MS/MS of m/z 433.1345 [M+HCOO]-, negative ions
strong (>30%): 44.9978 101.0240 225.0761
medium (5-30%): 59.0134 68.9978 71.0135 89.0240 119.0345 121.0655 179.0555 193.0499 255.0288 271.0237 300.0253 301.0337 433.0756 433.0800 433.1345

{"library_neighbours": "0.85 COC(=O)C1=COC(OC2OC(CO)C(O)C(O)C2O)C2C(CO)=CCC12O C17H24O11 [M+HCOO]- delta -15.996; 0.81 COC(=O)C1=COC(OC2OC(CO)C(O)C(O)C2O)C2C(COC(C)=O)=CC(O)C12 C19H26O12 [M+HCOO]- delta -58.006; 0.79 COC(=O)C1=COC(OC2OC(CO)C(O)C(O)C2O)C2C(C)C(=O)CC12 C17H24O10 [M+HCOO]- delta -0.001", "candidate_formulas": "C15H26F2O7S (-1.1 ppm), C17H24O10 (-1.7 ppm), C20H27Cl2FO2 (-2.4 ppm), C14H24F4N4S2 (-4.0 ppm); 65 CHNOPSFCl formulas within 5 ppm", "formula": "C17H24O10", "fragments": "225.0761 C11H13O5-; 101.0240 C4H5O3-; 44.9978 CHO2-", "np_class": "Terpenoids > Monoterpenoids", "smiles": "COC(=O)C1=COC(OC2OC(CO)C(O)C(O)C2O)C2C(C)CC(=O)C12", "name": "Verbenalin", "reported_from": "Verbena officinalis, Verbena hastata and others", "instrument": "Orbitrap ID-X", "collision_energy": "stepped or merged NCE 15/20/30/60"}
